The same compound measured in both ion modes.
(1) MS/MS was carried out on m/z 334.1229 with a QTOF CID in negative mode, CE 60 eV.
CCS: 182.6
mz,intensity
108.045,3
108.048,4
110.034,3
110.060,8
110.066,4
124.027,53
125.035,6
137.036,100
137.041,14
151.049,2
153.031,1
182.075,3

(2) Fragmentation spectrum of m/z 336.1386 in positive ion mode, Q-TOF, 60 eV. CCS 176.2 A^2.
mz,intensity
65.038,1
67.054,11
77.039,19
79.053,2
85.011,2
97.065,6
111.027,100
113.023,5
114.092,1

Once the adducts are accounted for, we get 335.1302 from 334.1229 as [M-H]-; 335.1313 from 336.1386 as [M+H]+.
1. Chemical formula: C16H21N3O3S
2. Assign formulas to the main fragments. from the [M+H]+ precursor, 111.027 C6H7S+; 97.065 C6H9O+; 77.039 C6H5+; 67.054 C5H7+
3. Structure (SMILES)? Cc1noc(C(NC(=O)C(C)c2ccsc2)C2CCOCC2)n1
